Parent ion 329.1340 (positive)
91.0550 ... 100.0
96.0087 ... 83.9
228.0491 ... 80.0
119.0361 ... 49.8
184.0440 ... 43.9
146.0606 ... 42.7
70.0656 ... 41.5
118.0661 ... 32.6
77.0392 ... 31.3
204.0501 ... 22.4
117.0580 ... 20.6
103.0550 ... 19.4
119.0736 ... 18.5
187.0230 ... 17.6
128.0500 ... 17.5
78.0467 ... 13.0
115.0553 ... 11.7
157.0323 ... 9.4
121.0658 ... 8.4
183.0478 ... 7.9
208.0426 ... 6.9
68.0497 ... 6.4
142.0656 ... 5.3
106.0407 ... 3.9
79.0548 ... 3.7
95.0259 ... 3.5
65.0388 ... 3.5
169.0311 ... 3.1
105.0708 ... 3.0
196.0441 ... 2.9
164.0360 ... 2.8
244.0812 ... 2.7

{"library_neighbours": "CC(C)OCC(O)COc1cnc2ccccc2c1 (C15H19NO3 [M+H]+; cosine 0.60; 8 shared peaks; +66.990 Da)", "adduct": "[M+H]+", "formula": "C13H15F3N6O", "fragments": "228.0491 C8H5F3N5+, 208.0426 C8H4F2N5+, 204.0501 C6H5F3N5+, 187.0230 C6H2F3N4+, 70.0656 C4H8N+", "smiles": "CCC(=O)N1CCC(Nc2nc(C(F)(F)F)nc3[nH]cnc23)C1", "instrument": "Bruker timsTOF Pro 2", "collision_energy": "60 eV", "ccs": "165.4"}
